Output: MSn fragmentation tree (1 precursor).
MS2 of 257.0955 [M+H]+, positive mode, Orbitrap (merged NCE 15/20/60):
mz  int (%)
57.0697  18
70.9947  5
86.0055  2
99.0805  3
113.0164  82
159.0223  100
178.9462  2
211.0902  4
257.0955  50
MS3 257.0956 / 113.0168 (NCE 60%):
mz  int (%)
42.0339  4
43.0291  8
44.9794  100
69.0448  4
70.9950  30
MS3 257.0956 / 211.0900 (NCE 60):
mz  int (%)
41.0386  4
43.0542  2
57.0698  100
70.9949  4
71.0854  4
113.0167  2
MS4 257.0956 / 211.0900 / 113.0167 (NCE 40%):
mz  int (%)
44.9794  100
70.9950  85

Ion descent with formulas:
C11H17N2O3S+, minus C7H12O3 gives C4H5N2S+
C11H17N2O3S+, minus CH2O2 gives C10H15N2OS+, minus C6H10O gives C4H5N2S+
1. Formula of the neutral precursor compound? C11H16N2O3S
2. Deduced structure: C(C(=O)Nc1nc(CC(=O)O)cs1)C(C)(C)C
